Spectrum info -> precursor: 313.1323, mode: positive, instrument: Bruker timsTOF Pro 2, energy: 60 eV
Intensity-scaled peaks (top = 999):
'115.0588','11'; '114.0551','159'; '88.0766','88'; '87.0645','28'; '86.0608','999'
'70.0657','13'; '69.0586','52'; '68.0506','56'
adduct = [M+H]+
formula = C15H21ClN2O3
smiles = CCC(CNC(=O)N1CCCCO1)Oc1ccccc1Cl
name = N-[2-(2-chlorophenoxy)butyl]-1,2-oxazinane-2-carboxamide
